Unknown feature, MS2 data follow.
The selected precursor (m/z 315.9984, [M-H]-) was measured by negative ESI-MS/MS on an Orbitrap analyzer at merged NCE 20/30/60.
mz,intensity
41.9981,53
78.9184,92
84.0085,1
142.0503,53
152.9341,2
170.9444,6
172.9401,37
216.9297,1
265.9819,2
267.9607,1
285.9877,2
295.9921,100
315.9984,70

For [M-H]- the neutral molecule weighs 315.9984 + 1.0073 = 317.0057.
Allowing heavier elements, C12H13BrFNO3 fits at -1.9 ppm (RDBE 6).
Product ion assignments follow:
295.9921 C12H11BrNO3-, loss of hydrogen fluoride (FH)
172.9401 C6H3BrF-, loss of C6H9NO3
142.0503 C6H8NO3-, loss of C6H4BrF
78.9184 Br-, loss of C12H12FNO3; bromide
41.9981 CNO-, loss of C11H12BrFO2; cyanate
Record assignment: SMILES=c1(C(=O)NC2(CO)CCOC2)ccc(Br)cc1F; formula=C12H13BrFNO3
